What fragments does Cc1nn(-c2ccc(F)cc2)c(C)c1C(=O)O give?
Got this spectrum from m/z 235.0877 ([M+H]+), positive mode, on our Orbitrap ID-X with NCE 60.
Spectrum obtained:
[
- 42.034 = 13
- 103.054 = 21
- 110.040 = 16
- 123.035 = 9
- 135.047 = 100
- 136.055 = 14
- 148.055 = 24
- 151.066 = 19
]
